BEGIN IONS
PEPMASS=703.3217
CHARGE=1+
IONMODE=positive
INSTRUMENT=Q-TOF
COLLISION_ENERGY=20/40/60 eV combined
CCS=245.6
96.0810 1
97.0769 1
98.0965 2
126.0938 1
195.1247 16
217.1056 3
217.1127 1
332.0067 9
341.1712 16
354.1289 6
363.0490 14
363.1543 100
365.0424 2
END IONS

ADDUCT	[2M+Na]+
FORMULA	C17H20N6O2
PRECURSOR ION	C34H40N12NaO4+
FRAGMENTS	363.1543 C17H20N6NaO2+, 217.1056 C9H14N4NaO+, 195.1247 C9H15N4O+
SMILES	N1(Cc2nc(-c3ccccc3)no2)CCCC(O)(Cn2ccnn2)C1
